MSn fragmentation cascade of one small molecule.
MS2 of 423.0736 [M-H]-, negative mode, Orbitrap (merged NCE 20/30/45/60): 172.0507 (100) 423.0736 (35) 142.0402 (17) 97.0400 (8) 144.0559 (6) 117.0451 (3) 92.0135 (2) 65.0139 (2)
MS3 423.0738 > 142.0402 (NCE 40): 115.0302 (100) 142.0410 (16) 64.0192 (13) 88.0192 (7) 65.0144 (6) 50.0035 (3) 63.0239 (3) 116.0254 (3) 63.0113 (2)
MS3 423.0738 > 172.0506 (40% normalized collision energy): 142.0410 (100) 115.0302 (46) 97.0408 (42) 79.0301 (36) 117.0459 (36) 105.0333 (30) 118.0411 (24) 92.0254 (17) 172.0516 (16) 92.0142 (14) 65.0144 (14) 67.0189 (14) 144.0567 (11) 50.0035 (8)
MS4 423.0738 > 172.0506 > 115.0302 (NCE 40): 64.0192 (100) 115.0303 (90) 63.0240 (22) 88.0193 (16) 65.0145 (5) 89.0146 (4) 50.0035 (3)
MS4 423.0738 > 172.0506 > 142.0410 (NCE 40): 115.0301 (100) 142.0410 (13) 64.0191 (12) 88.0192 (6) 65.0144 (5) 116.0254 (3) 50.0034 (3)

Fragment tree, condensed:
C18H14F3N4O3S- -(C10H10F3NO3S)-> C8H4N3-
Candidate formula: C18H15F3N4O3S
Top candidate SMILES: O=S(=O)(NCCn1ccn2nc(-c3ccco3)cc12)c1ccc(C(F)(F)F)cc1
